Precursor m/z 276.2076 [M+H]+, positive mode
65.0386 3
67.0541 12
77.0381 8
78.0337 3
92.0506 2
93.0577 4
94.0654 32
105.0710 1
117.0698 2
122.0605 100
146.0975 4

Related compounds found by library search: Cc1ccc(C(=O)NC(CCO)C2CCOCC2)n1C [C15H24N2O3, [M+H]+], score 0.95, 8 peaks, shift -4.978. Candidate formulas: C16H25N3O (+2.0 ppm), C13H26FN3O2 (-2.1 ppm), C15H30ClNO (-4.6 ppm), C9H22FN9 (+7.6 ppm); 5 CHNOPSFCl formulas within 10 ppm. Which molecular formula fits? C16H25N3O. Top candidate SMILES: c1(C)ccc(C(=O)N2CCC(NCC3CC3)CC2)n1C. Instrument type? Bruker timsTOF Pro 2. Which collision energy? 60 eV. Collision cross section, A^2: 167.3.
